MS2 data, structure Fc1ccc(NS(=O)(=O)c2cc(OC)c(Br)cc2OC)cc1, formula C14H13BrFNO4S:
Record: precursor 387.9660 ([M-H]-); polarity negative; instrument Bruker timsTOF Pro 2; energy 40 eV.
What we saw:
strong (>30%): 78.920 110.042 198.941 214.935 293.958
medium (5-30%): 109.033 214.030 262.905 273.951 357.921 387.969
weak (<5%): 169.937 169.941 197.934 273.958 276.956 371.939
CCS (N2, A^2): 174.0
